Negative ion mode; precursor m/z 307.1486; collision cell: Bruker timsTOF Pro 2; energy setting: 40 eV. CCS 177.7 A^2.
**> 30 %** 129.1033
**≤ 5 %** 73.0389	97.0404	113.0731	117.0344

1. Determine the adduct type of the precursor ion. [M-H]-
2. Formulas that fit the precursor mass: C16H24N2O2S (+0.1 ppm), C13H22F2N2O4 (+3.6 ppm), C12H24N2O7 (-8.0 ppm), C8H20F4N6O2 (-8.1 ppm), C12H20N8S (+8.8 ppm); 27 CHNOPSFCl formulas within 10 ppm
3. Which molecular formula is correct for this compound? C16H24N2O2S
4. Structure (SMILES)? Cc1ccc(CSCC(=O)NCC(=O)NC(C)(C)C)cc1
